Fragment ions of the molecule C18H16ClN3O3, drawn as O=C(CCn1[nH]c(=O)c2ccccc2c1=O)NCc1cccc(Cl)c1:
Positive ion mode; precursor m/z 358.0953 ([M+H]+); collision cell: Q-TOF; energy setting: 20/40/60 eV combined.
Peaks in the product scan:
- strong (>30%): 125.016 [C7H6Cl+],163.051 [C8H7N2O2+],175.051 [C9H7N2O2+],217.061 [C11H9N2O3+]
- medium (5-30%): 130.029 [C8H4NO+],148.040,196.053 [C10H11ClNO+],358.095 [C18H17ClN3O3+]
- weak (<5%): 90.034,102.034 [C7H4N+],142.042 [C7H9ClN+],145.040 [C8H5N2O+]
CCS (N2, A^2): 183.6
